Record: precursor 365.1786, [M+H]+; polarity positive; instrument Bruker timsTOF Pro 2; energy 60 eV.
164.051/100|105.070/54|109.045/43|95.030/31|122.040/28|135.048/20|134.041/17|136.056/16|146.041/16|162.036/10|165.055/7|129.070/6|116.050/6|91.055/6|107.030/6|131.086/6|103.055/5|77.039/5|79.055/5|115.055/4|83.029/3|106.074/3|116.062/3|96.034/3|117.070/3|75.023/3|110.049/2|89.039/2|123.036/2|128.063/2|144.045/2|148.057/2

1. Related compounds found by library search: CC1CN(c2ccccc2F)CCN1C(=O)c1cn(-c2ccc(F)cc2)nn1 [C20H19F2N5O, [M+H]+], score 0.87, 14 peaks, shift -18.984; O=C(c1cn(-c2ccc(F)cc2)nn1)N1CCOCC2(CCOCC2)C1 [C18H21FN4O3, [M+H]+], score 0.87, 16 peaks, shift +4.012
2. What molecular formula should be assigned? C21H21FN4O
3. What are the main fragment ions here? 109.045 C7H6F+; 105.070 C8H9+; 95.030 C6H4F+
4. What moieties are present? amide; benzene ring; piperidine; aryl fluoride
5. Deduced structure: Cc1ccccc1C1CCN(C(=O)c2cn(-c3ccc(F)cc3)nn2)CC1
